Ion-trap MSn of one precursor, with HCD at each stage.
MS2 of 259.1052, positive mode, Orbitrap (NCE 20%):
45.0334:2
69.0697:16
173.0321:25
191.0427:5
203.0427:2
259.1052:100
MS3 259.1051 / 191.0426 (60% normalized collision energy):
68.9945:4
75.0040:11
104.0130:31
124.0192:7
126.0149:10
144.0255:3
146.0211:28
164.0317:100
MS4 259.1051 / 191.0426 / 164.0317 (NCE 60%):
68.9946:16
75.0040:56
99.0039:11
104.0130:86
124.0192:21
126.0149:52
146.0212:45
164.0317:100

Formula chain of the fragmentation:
C12H14F3N2O+, minus C5H8 gives C7H6F3N2O+, minus CHN gives C6H5F3NO+
ADDUCT	[M+H]+
FORMULA	C12H13F3N2O
SMILES	CC(C)C1COC(c2ccc(C(F)(F)F)cn2)=N1
